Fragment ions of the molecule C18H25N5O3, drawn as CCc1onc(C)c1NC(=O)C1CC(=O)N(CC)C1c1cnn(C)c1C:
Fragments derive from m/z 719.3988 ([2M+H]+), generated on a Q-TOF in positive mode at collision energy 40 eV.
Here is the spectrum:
167.0823[3.5%] C8H11N2O2+
190.0988[2.6%] C10H12N3O+
206.1296[3.6%] C11H16N3O+
208.1456[8.3%] C11H18N3O+
223.1081[9.1%] C11H15N2O3+
234.1245[100.0%] C12H16N3O2+
264.1348[25.2%] C13H18N3O3+
274.1189[2.5%]
315.1455[15.7%] C16H19N4O3+
360.2039[19.1%] C18H26N5O3+
Ion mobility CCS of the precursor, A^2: 261.8
